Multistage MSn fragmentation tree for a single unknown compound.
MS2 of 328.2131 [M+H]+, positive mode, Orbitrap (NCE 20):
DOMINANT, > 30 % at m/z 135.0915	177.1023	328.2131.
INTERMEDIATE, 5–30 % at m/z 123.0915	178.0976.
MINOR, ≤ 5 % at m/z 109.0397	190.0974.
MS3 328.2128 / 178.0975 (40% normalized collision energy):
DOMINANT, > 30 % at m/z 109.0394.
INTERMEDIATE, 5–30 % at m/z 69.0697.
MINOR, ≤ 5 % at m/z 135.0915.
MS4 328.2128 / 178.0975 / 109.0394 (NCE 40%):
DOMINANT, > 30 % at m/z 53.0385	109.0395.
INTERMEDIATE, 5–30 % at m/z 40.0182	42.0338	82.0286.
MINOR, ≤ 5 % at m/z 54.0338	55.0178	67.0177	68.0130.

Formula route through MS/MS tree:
C18H26N5O+, minus C9H14N2 gives C9H12N3O+, minus C4H7N gives C5H5N2O+
What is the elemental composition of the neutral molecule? C18H25N5O
What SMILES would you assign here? Cc1c(C(=O)NCc2ncccc2N(C)C)cnn1C1CCCC1
State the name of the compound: 1-cyclopentyl-N-{[3-(dimethylamino)pyridin-2-yl]methyl}-5-methyl-1H-pyrazole-4-carboxamide
